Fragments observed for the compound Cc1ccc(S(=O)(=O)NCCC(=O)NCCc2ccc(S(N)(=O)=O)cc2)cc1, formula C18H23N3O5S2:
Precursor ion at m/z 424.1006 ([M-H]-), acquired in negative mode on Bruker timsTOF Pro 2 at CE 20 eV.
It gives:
Mz 170.029, h 5, assignment C7H8NO2S-
Mz 182.028, h 10, assignment C8H8NO2S-
Mz 241.066, h 100
Mz 253.066, h 3, assignment C11H13N2O3S-
Mz 424.102, h 94, assignment C18H22N3O5S2-
CCS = 193.7
